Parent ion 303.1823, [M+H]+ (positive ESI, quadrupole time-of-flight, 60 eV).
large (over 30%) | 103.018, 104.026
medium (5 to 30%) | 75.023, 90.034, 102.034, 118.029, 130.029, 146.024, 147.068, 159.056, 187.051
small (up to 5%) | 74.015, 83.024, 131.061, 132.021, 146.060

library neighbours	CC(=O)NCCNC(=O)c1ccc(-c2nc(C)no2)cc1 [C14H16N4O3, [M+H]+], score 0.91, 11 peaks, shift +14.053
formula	C16H22N4O2
smiles	CCN(CC)CCNC(=O)c1ccc(-c2nc(C)no2)cc1
